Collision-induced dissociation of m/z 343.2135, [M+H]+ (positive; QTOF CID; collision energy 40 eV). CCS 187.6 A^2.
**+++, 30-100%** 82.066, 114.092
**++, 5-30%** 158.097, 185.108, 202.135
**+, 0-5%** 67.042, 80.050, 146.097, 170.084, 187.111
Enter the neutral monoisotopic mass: 342.2056
Looking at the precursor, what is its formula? C19H27N4O2+
Annotate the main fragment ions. 202.135 C12H16N3+; 185.108 C12H13N2+; 114.092 C6H12NO+; 82.066 C5H8N+
What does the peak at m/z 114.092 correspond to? C6H12NO+
Determine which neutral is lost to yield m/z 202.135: C7H11NO2
Empirical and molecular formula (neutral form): C19H26N4O2
Note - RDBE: 9
Contained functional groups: amide, methoxy, tertiary amine, benzene ring, pyrrolidine, pyrazole
What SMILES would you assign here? COC1CC(C(=O)Nc2cnn(-c3cc(C)ccc3C)c2C)N(C)C1
